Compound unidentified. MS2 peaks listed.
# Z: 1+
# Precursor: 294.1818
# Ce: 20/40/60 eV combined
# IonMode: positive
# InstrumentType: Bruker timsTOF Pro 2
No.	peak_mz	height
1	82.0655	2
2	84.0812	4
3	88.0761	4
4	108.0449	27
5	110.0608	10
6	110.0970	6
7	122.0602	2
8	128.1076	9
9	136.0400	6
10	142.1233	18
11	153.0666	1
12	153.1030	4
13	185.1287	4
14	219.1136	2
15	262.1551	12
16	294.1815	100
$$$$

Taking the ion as [M+H]+, the neutral mass is 294.1818 - 1.0073 = 293.1745 Da.
Candidate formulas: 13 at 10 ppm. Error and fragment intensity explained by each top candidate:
C8H23N9OS -0.4 ppm, 51%
C15H23N3O3 +2.0 ppm, 89%
C10H24ClN7O +4.9 ppm, 57%
C9H24N7O2P +5.5 ppm, 67%
C8H20FN9O2 +7.2 ppm, 63%
In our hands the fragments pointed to C15H23N3O3: +2.0 ppm, RDBE 6.
Fragment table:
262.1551 C14H20N3O2+, loss of methanol (CH4O)
142.1233 C8H16NO+, loss of C7H8N2O2
128.1076 C7H14NO+, loss of C8H10N2O2
110.0608 C6H8NO+, loss of C9H16N2O2
108.0449 C6H6NO+, loss of C9H18N2O2
Substructures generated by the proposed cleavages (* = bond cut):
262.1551 *CCN1CCCC1CNC(=O)c1cccc(=O)n1C
142.1233 *CC1CCCN1CCOC
128.1076 *C1CCCN1CCOC
110.0608 *c1cccc(=O)n1C
Annotation: N1(CCOC)CCCC1CNC(=O)c1cccc(=O)n1C, C15H23N3O3
